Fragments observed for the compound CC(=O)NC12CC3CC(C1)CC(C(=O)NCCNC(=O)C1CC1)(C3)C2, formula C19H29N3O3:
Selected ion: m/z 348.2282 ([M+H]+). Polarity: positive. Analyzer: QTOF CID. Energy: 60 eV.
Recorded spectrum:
5 to 30%:
91.055, 105.071, 112.076 [C6H10NO+], 133.102 [C10H13+], 136.077 [C8H10NO+]
over 30%:
93.071, 94.066 [C6H8N+], 150.129 [C10H16N+]
CCS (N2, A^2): 185.4
